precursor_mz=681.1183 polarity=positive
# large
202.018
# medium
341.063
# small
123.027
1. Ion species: [2M+H]+
2. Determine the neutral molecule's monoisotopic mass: 340.0551
3. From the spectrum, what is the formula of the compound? C14H16N2O4S2
4. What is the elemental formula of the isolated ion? C28H33N4O8S4+
5. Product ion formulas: 202.018 C7H8NO4S+
6. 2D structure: CNS(=O)(=O)c1cc(C(=O)N2CCc3sccc3C2)c(C)o1
7. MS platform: Bruker timsTOF Pro 2
8. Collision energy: 60 eV
9. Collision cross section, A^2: 247.4
